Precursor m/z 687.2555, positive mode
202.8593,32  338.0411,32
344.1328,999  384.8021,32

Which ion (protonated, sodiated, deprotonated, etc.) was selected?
[2M+H]+
Give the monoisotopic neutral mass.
343.1256
Chemical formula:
C14H16F3N5O2
Composition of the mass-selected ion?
C28H33F6N10O4+
Top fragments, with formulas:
344.1328 C14H17F3N5O2+
Instrument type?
Bruker timsTOF Pro 2
CE:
20 eV
CCS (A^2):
226.7
